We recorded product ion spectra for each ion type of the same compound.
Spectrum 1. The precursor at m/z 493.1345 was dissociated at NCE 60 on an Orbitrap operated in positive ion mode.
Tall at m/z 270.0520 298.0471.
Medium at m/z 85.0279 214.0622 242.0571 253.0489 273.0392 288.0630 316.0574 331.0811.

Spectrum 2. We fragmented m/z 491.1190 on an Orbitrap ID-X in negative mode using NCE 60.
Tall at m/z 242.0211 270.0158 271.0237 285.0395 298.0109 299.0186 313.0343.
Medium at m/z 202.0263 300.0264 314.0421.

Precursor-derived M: 492.1272 from 493.1345 as [M+H]+, 492.1263 from 491.1190 as [M-H]-.
{"formula": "C23H24O12", "fragments": "from the [M-H]- precursor, 314.0421 C16H10O7-; 313.0343 C16H9O7-; 300.0264 C15H8O7-; 285.0395 C15H9O6-; 202.0263 C11H6O4-", "smiles": "COc1c(OC2OC(CO)C(O)C(O)C2O)cc2c(c1O)C(=O)c1c(cc(C)c(O)c1OC)C2=O", "name": "3-(beta-D-Glucopyranosyloxy)-1,7-dihydroxy-2,8-dimethoxy-6-methyl-9,10-anthracenedione"}
